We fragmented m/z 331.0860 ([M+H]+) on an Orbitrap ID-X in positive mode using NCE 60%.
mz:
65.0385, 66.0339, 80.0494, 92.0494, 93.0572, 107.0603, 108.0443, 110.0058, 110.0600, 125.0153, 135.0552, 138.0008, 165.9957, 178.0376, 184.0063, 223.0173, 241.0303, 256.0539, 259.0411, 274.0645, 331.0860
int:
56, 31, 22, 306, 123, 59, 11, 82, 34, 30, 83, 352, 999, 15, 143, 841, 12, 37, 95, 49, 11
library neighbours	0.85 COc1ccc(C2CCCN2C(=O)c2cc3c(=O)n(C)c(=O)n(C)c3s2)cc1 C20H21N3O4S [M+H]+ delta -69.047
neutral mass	330.0787
candidate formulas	C15H14N4O3S (+0.2 ppm), C11H19FO8S (+0.8 ppm), C9H17Cl2FN6O2 (+4.0 ppm); 42 CHNOPSFCl formulas within 5 ppm
formula	C15H14N4O3S
fragments	223.0173 C9H7N2O3S+, 165.9957 C7H4NO2S+, 135.0552 C7H7N2O+, 107.0603 C6H7N2+, 93.0572 C6H7N+, 92.0494 C6H6N+
smiles	Cn1c(=O)c2cc(C(=O)NCc3cccnc3)sc2n(C)c1=O
name	1,3-dimethyl-2,4-dioxo-N-(pyridin-3-ylmethyl)-1,2,3,4-tetrahydrothieno[2,3-d]pyrimidine-6-carboxamide
